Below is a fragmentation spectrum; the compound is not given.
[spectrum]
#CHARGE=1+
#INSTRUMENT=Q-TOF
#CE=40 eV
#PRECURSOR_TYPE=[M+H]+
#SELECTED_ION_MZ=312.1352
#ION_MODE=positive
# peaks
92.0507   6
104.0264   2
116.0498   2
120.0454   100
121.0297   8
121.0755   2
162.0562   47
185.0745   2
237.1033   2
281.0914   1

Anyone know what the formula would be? C17H17N3O3. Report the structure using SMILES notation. CC(=O)Nc1ccc(C(=O)Nc2ccc(C(=O)NC)cc2)cc1.
